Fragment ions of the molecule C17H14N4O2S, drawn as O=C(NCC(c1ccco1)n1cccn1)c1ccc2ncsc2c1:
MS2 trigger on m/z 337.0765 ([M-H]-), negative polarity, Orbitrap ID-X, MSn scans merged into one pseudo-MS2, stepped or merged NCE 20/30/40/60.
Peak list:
+++ above 30% of base peak: 67.030 [C3H3N2-],337.076 [C17H13N4O2S-] | ++ 5-30%: 41.998 [CNO-],134.007 [C7H4NS-],177.012 [C8H5N2OS-],269.039 [C14H9N2O2S-] | + below 5%: 106.030 [C6H4NO-],241.044 [C13H9N2OS-]
